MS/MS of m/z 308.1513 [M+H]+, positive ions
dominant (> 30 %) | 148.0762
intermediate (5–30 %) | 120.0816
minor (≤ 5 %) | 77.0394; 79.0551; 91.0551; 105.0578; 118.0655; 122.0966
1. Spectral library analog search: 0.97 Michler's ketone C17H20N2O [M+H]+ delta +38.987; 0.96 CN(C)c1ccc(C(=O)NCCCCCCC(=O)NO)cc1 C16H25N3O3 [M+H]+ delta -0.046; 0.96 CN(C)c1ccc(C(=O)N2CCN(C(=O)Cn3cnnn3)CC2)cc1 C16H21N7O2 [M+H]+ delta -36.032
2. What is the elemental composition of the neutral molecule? C17H17N5O
3. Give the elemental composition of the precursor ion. C17H18N5O+
4. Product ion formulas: 148.0762 C9H10NO+, 120.0816 C8H10N+
5. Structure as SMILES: c1c(NC(=O)c2ccc(N(C)C)cc2)cccc1-c1nnc[nH]1
6. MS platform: Bruker timsTOF Pro 2
7. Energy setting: 40 eV
8. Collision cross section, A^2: 179.2
